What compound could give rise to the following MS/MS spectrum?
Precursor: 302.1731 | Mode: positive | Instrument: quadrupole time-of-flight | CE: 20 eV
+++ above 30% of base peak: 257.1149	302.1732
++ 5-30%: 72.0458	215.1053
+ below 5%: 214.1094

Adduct [M+H]+ -> M = 302.1731 - 1.0073 = 301.1658 Da
21 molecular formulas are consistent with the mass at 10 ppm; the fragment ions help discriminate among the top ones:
C11H20FN7O2 -1.4 ppm, 100%
C16H22F3NO +1.6 ppm, 97%
C13H23F4NO2 -2.2 ppm, 97%
C14H19N7O +2.4 ppm, 100%
C18H23NO3 -6.5 ppm, 97%
The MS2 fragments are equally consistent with C14H19N7O and with C11H20FN7O2; C14H19N7O is the formula (+2.4 ppm, RDBE 9).
Fragment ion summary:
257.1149 C12H13N6O+, loss of dimethylamine or ethylamine (C2H7N)
215.1053 C10H11N6+, loss of C4H9NO
214.1094 C11H12N5+, loss of C3H8N2O
72.0458 C3H6NO+, loss of C11H14N6
Formula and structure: C14H19N7O; CN(C)C(=O)N1CCN(c2cncc(-n3cccn3)n2)CC1
